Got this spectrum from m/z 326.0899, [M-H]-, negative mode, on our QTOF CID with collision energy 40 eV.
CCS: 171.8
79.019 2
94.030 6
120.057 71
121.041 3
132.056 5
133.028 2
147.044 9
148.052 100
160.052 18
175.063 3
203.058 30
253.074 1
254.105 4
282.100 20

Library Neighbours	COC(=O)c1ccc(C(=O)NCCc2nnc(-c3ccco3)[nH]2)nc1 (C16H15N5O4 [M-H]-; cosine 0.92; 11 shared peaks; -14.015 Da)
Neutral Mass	327.0968
Candidate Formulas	C8H18F4N3O4P (+0.2 ppm), C15H13N5O4 (+1.3 ppm), C12H19F2NO5S (+6.0 ppm); 56 CHNOPSFCl formulas within 10 ppm
Formula	C15H13N5O4
Fragments	282.100 C14H12N5O2-, 203.058 C9H7N4O2-, 160.052 C8H6N3O-, 148.052 C7H6N3O-, 120.057 C6H6N3-
Groups	carboxylic acid, amide, pyridine, furan
Smiles	O=C(O)c1cccc(C(=O)NCCc2nnc(-c3ccco3)[nH]2)n1
